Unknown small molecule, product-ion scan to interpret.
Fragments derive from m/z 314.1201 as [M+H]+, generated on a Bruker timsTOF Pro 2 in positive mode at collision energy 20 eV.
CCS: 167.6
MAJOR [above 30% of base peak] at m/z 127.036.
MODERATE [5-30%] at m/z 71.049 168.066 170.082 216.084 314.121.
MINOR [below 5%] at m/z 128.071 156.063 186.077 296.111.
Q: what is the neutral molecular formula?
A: C15H17F2NO4
Q: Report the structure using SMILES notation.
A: O=C(O)CCN(Cc1ccc(F)c(F)c1)C(=O)C1CCCO1
Q: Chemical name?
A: 3-{N-[(3,4-difluorophenyl)methyl]-1-(oxolan-2-yl)formamido}propanoic acid
